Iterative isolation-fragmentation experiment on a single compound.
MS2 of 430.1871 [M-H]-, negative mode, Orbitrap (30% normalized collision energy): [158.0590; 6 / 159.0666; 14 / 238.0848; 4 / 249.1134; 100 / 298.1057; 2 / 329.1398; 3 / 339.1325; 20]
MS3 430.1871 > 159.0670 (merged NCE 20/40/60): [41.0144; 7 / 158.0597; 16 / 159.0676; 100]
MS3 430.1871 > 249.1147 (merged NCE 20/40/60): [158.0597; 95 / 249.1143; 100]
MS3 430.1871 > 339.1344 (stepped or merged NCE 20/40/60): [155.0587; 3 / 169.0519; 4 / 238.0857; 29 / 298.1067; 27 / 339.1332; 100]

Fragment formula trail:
C24H24N5O3- -(C7H7)-> C17H17N5O3-
FORMULA: C24H25N5O3
SMILES: COCCNC(=O)Cc1c(C)n(Cc2ccccc2)c2nc(-c3ccccc3)nn2c1=O
NAME: 2-{4-BENZYL-5-METHYL-7-OXO-2-PHENYL-4H,7H-[1,2,4]TRIAZOLO[1,5-A]PYRIMIDIN-6-YL}-N-(2-METHOXYETHYL)ACETAMIDE
